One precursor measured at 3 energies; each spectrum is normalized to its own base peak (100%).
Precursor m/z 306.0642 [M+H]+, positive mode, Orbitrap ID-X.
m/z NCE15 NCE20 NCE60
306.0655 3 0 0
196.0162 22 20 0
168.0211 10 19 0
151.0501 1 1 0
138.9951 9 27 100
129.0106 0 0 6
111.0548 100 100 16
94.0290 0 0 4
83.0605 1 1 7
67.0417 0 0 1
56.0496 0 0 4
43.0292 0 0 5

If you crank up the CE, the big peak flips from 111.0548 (C5H7N2O+) to 138.9951 (C7H4ClO+).
Question: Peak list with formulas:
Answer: 196.0162 C9H7ClNO2+; 168.0211 C8H7ClNO+; 138.9951 C7H4ClO+; 111.0548 C5H7N2O+
Question: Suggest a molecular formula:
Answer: C14H12ClN3O3
Question: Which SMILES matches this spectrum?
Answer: O=C(CNC(=O)c1ccc(Cl)cc1)NN=Cc1ccoc1
